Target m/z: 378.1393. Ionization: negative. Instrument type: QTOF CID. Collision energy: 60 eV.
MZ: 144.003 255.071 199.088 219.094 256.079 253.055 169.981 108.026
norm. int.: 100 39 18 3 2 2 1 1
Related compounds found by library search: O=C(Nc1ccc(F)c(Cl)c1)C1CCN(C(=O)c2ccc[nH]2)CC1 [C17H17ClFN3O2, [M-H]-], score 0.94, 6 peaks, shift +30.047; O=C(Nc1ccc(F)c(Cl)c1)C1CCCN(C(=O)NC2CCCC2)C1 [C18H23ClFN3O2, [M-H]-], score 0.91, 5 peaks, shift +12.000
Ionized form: [M-H]-
Which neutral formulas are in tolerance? C19H23ClFN3O2 (+0.8 ppm), C15H24F2N3O4P (-1.8 ppm), C14H24Cl2FN7 (+3.0 ppm), C10H24F2N5O6P (+8.8 ppm); 95 CHNOPSFCl formulas within 10 ppm
Provide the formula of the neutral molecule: C19H23ClFN3O2
Structure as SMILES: O=C(Nc1ccc(F)c(Cl)c1)C1CCN(C(=O)NC2CC3CC3C2)CC1
Assigned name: N1-{bicyclo[3.1.0]hexan-3-yl}-N4-(3-chloro-4-fluorophenyl)piperidine-1,4-dicarboxamide
